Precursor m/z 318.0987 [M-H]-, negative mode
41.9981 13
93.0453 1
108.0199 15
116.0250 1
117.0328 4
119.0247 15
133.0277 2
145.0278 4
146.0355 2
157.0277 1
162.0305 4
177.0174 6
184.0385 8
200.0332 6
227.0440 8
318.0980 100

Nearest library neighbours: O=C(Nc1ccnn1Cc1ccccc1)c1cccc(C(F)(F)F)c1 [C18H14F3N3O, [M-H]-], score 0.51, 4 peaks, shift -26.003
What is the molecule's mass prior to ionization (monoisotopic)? 319.1069
Determine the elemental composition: C17H13N5O2
Interpreted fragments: 227.0440 C10H5N5O2-; 162.0305 C7H4N3O2-; 41.9981 CNO-
Annotated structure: O=c1nc(Oc2cnn(Cc3ccccc3)c2)[nH]c2cnccc12
Instrument: Orbitrap ID-X
CE: stepped or merged NCE 20/45/60
